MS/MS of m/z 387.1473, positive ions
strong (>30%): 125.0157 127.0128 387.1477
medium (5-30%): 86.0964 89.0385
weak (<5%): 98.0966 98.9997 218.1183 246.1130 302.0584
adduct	[M+H]+
candidate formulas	C12H16F6N8 (-0.5 ppm), C21H23ClN2O3 (+0.8 ppm), C12H24F5N2O4P (+1.7 ppm), C13H28Cl2N6OS (-5.7 ppm); 124 CHNOPSFCl formulas within 10 ppm
formula	C21H23ClN2O3
smiles	O=C(COc1ccccc1C(=O)N1CCCCC1)NCc1cccc(Cl)c1
instrument	Bruker timsTOF Pro 2
collision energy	20/40/60 eV combined
ccs	193.7
